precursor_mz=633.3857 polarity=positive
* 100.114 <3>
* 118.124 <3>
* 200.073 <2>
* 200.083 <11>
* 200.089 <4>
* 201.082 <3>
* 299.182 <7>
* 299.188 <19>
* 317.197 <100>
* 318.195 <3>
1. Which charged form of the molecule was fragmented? [2M+H]+
2. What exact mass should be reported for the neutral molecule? 316.1899
3. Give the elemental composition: C17H24N4O2
4. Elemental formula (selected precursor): C34H49N8O4+
5. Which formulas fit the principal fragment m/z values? 317.197 C17H25N4O2+; 299.188 C17H23N4O+; 200.083 C11H10N3O+
6. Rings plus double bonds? 8
7. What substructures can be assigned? alcohol; urea; benzene ring; imidazole
8. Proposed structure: n1(-c2cccc(CNC(=O)N(CC)CC(C)(C)O)c2)ccnc1
9. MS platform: Bruker timsTOF Pro 2
10. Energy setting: 40 eV
11. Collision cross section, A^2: 236.0
